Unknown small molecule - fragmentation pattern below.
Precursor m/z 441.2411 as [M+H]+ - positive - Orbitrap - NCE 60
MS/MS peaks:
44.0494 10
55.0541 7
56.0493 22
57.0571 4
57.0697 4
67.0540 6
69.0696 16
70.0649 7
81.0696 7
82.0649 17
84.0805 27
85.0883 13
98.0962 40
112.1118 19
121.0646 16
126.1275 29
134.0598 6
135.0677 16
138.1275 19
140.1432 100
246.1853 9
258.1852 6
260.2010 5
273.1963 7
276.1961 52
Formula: C22H36N2O5S
Smiles: O=C(O)C(Cc1ccc(OCCCCC2CCNCC2)cc1)NS(=O)(=O)CCCC
Name: tirofiban
